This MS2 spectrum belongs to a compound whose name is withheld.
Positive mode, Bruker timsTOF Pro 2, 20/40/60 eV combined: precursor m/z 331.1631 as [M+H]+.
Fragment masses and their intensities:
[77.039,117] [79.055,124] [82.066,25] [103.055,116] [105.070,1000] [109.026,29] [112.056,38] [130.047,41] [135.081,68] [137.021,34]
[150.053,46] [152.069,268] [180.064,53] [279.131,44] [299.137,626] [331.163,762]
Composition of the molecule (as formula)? C16H21F3N2O2. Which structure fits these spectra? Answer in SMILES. FC(F)(F)C1CN(C)CC1C(=O)NCc1cccc(COC)c1.
